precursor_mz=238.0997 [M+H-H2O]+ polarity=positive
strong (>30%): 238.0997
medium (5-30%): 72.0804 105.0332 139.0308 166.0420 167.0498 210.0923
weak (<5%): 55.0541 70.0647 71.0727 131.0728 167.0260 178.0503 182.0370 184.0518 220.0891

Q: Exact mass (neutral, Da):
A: 255.1026
Q: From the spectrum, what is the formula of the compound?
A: C13H18ClNO2
Q: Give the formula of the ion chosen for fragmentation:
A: C13H17ClNO+
Q: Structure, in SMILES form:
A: CC1NC(C)(C)COC1(O)c1cccc(Cl)c1
Q: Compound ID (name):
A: Radafaxine
Q: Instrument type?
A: Orbitrap ID-X
Q: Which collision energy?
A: 20% (normalized)
